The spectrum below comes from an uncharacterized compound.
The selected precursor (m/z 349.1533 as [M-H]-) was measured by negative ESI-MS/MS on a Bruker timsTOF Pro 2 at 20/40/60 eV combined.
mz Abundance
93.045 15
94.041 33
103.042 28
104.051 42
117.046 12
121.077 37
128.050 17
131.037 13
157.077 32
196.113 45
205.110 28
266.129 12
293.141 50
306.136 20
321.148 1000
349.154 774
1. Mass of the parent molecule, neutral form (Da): 350.1604
2. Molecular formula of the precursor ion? C17H17N8O-
3. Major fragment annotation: 121.077 C7H9N2-; 104.051 C7H6N-; 94.041 C4H4N3-
4. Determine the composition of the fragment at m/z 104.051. C7H6N-
5. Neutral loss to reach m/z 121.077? C10H8N6O
6. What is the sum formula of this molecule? C17H18N8O
7. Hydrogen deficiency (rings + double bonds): 13
8. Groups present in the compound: amide, benzene ring, piperidine
9. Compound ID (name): 1-(pyrazin-2-yl)-N-[4-(1H-1,2,3,4-tetrazol-5-yl)phenyl]piperidine-4-carboxamide
10. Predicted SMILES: O=C(Nc1ccc(-c2nnn[nH]2)cc1)C1CCN(c2cnccn2)CC1
